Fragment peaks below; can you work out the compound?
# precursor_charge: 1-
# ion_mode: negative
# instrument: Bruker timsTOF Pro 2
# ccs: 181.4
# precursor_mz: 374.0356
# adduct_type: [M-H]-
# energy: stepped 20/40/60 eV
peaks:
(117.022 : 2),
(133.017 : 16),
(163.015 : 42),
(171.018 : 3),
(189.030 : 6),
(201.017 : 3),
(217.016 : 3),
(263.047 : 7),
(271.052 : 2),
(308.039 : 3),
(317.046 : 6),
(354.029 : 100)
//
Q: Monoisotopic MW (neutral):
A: 375.0422
Q: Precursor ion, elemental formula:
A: C17H10ClFN3O4-
Q: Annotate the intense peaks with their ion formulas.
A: 354.029 C17H9ClN3O4-; 163.015 C7H3N2O3-
Q: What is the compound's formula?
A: C17H11ClFN3O4
Q: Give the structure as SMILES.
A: Cc1onc(-c2ccccc2Cl)c1C(=O)Nc1cc([N+](=O)[O-])ccc1F
